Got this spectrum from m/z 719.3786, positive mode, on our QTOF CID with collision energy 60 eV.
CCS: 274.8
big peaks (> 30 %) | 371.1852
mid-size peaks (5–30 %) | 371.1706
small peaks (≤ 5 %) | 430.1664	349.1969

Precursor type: [2M+Na]+. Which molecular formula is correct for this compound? C21H24N4O. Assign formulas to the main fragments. 371.1852 C21H24N4NaO+.
